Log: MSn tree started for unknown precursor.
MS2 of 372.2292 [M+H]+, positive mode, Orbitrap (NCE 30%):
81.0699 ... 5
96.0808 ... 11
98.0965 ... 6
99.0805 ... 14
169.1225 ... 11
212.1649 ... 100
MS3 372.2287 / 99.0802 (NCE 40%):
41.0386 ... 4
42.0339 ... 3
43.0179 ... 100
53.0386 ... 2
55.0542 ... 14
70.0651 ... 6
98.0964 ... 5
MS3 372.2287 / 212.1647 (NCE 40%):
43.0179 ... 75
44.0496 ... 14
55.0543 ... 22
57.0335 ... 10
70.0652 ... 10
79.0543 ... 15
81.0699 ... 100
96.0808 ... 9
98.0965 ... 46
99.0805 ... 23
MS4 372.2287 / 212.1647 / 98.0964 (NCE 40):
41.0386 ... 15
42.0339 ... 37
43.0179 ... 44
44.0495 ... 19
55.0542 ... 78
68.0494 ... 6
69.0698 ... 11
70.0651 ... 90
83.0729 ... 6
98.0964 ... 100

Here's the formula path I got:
C21H30N3O3+, minus C15H19N3O2 gives C6H11O+
C21H30N3O3+, minus C9H8N2O gives C12H22NO2+, minus C6H10O2 gives C6H12N+
Formula: C21H29N3O3
Smiles: Cc1ccc(-c2nnc(CN3CCC(OCC4CCCCO4)CC3)o2)cc1
